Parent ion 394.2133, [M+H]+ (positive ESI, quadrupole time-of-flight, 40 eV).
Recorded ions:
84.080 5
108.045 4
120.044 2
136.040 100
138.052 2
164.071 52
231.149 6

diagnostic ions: 84.080 = tetrahydropyridinium (piperidine type)
formula: C23H27N3O3
rdbe: 12
smiles: CCOc1nc(C)ccc1C(=O)N1CCC(c2c[nH]c3ccc(OC)cc23)CC1
name: 3-[1-(2-ethoxy-6-methylpyridine-3-carbonyl)piperidin-4-yl]-5-methoxy-1H-indole
